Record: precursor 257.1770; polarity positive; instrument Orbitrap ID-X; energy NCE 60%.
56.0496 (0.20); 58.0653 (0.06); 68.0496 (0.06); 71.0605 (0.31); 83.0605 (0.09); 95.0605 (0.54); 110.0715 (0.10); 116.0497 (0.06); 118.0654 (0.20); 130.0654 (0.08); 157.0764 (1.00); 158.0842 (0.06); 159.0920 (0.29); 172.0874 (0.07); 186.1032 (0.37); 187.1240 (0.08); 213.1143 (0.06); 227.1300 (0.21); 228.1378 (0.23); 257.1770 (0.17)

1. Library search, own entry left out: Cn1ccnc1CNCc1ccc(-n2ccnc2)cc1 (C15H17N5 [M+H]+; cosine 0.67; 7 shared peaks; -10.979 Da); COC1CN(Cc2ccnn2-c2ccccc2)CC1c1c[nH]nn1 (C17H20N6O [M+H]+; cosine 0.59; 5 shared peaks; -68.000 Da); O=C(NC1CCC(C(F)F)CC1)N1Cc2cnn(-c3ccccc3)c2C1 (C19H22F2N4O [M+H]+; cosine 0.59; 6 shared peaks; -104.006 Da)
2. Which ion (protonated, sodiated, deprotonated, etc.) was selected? [M+H]+
3. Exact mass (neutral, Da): 256.1688
4. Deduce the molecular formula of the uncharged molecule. C15H20N4
5. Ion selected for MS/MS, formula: C15H21N4+
6. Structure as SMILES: CCN(c1ccccc1)c1cc(=NC)n(C)c(C)n1
7. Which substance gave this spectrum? N-ethyl-1,2-dimethyl-6-methylimino-N-phenylpyrimidin-4-amine
